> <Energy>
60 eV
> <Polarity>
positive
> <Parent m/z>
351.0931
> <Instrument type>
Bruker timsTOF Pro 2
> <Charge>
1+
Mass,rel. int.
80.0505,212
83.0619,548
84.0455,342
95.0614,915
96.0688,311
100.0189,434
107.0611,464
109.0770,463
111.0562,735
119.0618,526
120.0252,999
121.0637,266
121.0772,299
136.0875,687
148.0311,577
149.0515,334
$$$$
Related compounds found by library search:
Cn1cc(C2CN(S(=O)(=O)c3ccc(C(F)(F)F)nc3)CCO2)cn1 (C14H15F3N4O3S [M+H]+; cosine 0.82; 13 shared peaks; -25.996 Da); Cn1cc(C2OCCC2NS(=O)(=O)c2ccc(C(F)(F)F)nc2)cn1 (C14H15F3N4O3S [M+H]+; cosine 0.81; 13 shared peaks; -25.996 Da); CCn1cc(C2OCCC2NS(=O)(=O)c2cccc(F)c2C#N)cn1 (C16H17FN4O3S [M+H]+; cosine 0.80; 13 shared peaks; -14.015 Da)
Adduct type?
[M+H]+
Formulas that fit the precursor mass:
C9H14F4N4O6 (+2.5 ppm), C15H15FN4O3S (+2.7 ppm), C26H10N2 (+4.1 ppm), C15H18ClF3N2S (+7.7 ppm); 116 CHNOPSFCl formulas within 10 ppm
Write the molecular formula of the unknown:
C15H15FN4O3S
Deduced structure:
c1(S(=O)(=O)NC2CCOC2c2cnn(C)c2)cccc(F)c1C#N
